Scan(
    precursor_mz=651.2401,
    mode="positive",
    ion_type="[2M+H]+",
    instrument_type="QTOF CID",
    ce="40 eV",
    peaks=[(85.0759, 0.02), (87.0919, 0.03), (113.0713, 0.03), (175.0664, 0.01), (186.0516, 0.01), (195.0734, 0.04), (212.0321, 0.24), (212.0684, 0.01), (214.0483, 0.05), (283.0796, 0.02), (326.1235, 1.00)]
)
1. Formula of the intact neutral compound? C14H14F3N5O
2. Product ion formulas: 87.0919 C4H11N2+
3. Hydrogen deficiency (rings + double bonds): 9
4. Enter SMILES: O=C(c1nnn(-c2ccccc2)c1C(F)(F)F)N1CCNCC1
